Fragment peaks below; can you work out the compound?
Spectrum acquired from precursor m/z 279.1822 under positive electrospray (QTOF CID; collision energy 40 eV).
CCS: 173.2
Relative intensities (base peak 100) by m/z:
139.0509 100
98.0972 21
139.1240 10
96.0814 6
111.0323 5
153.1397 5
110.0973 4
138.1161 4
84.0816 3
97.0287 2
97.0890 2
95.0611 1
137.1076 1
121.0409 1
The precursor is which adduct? [M+H]+
Exercise: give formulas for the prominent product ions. 139.1240 C8H15N2+, 139.0509 C6H7N2O2+, 98.0972 C6H12N+
Which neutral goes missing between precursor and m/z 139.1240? C6H8N2O2
Key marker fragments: 84.0816 = tetrahydropyridinium (piperidine type)
Which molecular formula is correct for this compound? C14H22N4O2
Unsaturation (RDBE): 6
Any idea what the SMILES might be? Cn1nc(C(=O)O)cc1CN1CCN2CCCCC2C1
Which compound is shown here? 1-methyl-5-({octahydro-1H-pyrido[1,2-a]pyrazin-2-yl}methyl)-1H-pyrazole-3-carboxylic acid
